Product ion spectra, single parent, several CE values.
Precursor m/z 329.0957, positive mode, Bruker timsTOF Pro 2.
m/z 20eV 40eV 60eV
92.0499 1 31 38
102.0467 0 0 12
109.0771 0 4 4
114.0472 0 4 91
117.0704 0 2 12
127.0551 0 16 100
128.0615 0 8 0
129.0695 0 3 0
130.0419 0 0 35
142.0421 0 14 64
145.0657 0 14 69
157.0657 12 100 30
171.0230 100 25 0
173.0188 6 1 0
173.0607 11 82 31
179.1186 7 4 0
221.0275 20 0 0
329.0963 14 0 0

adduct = [M+H]+
fragments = 221.0275 C11H9O3S+, 157.0657 C11H9O+, 145.0657 C10H9O+, 142.0421 C10H6O+, 127.0551 C10H7+, 117.0704 C9H9+, 114.0472 C9H6+, 92.0499 C6H6N+
formula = C17H16N2O3S
smiles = COc1ccc(S(=O)(=O)NCc2ccccn2)c2ccccc12
